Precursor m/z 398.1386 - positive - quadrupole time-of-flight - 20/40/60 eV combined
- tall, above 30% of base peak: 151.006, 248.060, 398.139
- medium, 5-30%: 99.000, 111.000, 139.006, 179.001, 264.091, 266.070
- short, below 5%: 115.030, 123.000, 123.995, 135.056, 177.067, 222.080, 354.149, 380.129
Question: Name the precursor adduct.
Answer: [M+H]+
Question: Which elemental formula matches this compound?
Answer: C20H20ClN5O2
Question: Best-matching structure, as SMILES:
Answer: c1(C(=O)N2CCOc3ncc(C)cc32)nc(CCC)n(-c2ccccc2Cl)n1
